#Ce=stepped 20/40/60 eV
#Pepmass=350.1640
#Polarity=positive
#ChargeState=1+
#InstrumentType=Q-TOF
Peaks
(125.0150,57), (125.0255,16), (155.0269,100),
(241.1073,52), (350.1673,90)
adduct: [M+H-H2O]+
candidate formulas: C18H26ClN3O3 (+2.8 ppm), C19H21N5O3 (+7.8 ppm), C11H25N7O5S (+9.5 ppm), C9H25F3N7O3P (-9.7 ppm); 59 CHNOPSFCl formulas within 10 ppm
formula: C18H26ClN3O3
diagnostic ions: 125.0150 = chlorobenzyl
smiles: O=C(NC1CCOCC1)N1CCN(CCOc2ccccc2Cl)CC1
